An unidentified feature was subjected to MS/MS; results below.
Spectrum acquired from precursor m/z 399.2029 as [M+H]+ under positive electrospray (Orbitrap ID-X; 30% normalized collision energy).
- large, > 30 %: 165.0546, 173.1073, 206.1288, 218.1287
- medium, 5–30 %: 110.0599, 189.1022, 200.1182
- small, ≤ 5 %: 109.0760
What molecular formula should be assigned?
C21H26N4O4
Canonical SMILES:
COc1cccc(OC)c1C(=O)NCc1cccnc1N1CCC(C(N)=O)CC1
